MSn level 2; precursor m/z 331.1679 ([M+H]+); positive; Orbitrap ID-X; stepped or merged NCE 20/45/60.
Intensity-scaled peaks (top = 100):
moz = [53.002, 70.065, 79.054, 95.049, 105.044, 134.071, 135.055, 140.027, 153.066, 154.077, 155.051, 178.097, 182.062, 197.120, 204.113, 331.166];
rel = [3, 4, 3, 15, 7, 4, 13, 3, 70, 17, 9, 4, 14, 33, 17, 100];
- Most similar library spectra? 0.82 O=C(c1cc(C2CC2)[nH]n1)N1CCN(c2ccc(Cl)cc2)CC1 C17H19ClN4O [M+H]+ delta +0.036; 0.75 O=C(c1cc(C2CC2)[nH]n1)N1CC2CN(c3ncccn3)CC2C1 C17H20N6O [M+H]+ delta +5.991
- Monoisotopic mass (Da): 330.1604
- Which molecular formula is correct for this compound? C16H19FN6O
- Peak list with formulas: 204.113 C11H14N3O+; 197.120 C9H14FN4+; 154.077 C7H9FN3+; 135.055 C7H7N2O+; 105.044 C6H5N2+
- Give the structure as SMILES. Cc1ncnc(N2CCN(C(=O)c3cc(C4CC4)[nH]n3)CC2)c1F
